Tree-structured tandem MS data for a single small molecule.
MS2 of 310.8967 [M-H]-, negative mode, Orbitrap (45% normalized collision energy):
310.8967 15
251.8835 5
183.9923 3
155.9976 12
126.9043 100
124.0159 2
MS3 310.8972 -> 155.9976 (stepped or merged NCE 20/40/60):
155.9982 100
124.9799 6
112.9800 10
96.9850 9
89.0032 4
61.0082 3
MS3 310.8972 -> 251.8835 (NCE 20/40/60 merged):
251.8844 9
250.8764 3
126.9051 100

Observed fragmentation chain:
C8H5ClIO3- -(CIO)-> C7H5ClO2-
C8H5ClIO3- -(C2H3O2)-> C6H2ClIO-
FORMULA: C8H6ClIO3
SMILES: COC(=O)c1cc(Cl)c(O)c(I)c1
